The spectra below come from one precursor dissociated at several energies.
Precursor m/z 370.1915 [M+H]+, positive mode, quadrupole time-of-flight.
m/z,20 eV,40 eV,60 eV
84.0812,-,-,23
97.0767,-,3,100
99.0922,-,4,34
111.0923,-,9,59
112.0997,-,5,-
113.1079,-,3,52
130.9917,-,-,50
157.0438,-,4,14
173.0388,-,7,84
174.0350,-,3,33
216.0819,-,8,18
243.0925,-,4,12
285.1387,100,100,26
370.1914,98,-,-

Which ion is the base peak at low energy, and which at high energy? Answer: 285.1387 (C12H21N4O2S+) and 97.0767 (C5H9N2+), respectively.
{"fragments": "285.1387 C12H21N4O2S+; 243.0925 C9H15N4O2S+; 157.0438 C6H9N2OS+; 130.9917 C3H3N2O2S+; 113.1079 C6H13N2+; 111.0923 C6H11N2+; 99.0922 C5H11N2+; 97.0767 C5H9N2+", "formula": "C16H27N5O3S", "smiles": "CC(C)n1cnc(S(=O)(=O)N2CCN(C(C)C(=O)NC3CC3)CC2)c1", "name": "N-cyclopropyl-2-(4-{[1-(propan-2-yl)-1H-imidazol-4-yl]sulfonyl}piperazin-1-yl)propanamide"}
